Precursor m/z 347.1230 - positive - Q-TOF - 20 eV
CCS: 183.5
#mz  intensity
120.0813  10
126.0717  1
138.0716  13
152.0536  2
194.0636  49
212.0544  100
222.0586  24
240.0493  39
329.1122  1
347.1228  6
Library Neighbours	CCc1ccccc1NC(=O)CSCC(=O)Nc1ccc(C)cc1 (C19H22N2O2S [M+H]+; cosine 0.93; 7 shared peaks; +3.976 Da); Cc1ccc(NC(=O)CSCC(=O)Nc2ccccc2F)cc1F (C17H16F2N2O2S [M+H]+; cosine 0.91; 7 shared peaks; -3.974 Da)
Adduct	[M+H]+
Candidate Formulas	C18H19FN2O2S (+1.7 ppm), C10H18N8O4S (-4.2 ppm), C15H17F3N2O4 (+4.9 ppm); 90 CHNOPSFCl formulas within 10 ppm
Formula	C18H19FN2O2S
Smiles	Cc1ccc(NC(=O)CSCC(=O)N(C)c2ccccc2F)cc1
